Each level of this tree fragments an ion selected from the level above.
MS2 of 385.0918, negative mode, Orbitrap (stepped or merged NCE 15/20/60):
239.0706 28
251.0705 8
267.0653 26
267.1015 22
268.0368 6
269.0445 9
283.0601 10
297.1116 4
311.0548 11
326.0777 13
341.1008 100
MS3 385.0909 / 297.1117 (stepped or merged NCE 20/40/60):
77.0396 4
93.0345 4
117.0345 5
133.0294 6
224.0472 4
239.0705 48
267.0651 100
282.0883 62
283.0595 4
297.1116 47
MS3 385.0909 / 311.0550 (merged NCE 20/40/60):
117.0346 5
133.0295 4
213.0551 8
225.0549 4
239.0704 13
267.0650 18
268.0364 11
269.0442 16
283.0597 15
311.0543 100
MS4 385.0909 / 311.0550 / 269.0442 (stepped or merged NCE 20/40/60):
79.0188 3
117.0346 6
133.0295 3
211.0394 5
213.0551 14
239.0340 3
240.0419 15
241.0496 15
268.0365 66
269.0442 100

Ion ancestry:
C20H17O8-, minus C2O4 gives C18H17O4-
C20H17O8-, minus C3H6O2 gives C17H11O6-, minus C2H2O gives C15H9O5-
Adduct	[M-H]-
Formula	C20H18O8
Smiles	COc1cc(-c2ccc(O)cc2)c(OC)c(O)c1C1=CC(=O)OC1CC(=O)O
Name	Terphenolide
